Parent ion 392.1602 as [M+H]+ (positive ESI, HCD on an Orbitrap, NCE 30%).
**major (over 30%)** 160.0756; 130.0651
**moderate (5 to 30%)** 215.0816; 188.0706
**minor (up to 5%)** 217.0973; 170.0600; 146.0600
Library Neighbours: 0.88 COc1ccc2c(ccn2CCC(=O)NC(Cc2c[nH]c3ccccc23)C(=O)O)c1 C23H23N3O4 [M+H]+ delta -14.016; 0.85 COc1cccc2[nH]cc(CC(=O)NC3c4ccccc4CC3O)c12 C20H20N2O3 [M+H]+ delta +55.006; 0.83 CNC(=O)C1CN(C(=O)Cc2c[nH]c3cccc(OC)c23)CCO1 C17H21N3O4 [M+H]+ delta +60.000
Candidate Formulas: C22H21N3O4 (-0.7 ppm), C10H21F4N9OS (+0.9 ppm), C16H27Cl2N5O2 (-3.2 ppm), C23H17N7 (-4.1 ppm), C13H29NO10S (+4.4 ppm); 57 CHNOPSFCl formulas within 5 ppm
Formula: C22H21N3O4
Fragments: 215.0816 C12H11N2O2+; 188.0706 C11H10NO2+; 160.0756 C10H10NO+; 130.0651 C9H8N+
Class: Organic acids and derivatives / Carboxylic acids and derivatives
Smiles: COc1ccc2c(ccn2CC(=O)NC(Cc2c[nH]c3ccccc23)C(=O)O)c1
